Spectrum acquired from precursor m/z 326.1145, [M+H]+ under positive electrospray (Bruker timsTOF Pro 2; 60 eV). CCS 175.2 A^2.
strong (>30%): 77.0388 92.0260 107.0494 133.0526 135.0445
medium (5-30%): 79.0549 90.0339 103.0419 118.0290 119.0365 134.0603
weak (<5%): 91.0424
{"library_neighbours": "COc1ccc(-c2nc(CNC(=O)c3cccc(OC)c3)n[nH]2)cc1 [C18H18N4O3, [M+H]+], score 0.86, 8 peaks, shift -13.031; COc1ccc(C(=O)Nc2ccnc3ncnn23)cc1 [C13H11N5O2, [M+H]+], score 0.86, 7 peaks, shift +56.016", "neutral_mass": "325.1063", "candidate_formulas": "C20H14F3N (-1.9 ppm), C17H15N3O4 (+3.0 ppm), C17H16ClN5 (-6.8 ppm), C8H18F3N3O7 (-7.6 ppm), C10H12FN9O3 (+7.7 ppm); 56 CHNOPSFCl formulas within 10 ppm", "formula": "C17H15N3O4", "fragments": "135.0445 C8H7O2+, 134.0603 C8H8NO+, 133.0526 C8H7NO+, 118.0290 C7H4NO+, 107.0494 C7H7O+, 103.0419 C7H5N+, 90.0339 C6H4N+, 77.0388 C6H5+", "smiles": "COc1ccc(-c2nonc2NC(=O)c2cccc(OC)c2)cc1"}
